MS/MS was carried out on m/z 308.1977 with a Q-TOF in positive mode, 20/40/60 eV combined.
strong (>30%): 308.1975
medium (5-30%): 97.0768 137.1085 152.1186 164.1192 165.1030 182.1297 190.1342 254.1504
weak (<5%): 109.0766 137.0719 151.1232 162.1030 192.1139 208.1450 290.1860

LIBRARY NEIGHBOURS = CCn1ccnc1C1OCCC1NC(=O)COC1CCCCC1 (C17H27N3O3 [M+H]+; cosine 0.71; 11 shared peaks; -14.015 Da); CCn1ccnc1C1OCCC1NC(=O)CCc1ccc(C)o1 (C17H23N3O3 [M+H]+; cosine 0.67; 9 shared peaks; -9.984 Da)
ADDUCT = [M+H]+
FORMULA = C16H25N3O3
FRAGMENTS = 254.1504 C12H20N3O3+; 190.1342 C11H16N3+; 182.1297 C9H16N3O+; 165.1030 C9H13N2O+; 164.1192 C9H14N3+; 152.1186 C8H14N3+; 137.1085 C8H13N2+; 97.0768 C5H9N2+
SMILES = CCn1ccnc1C1OCCC1NC(=O)C(C)OCC1CC1
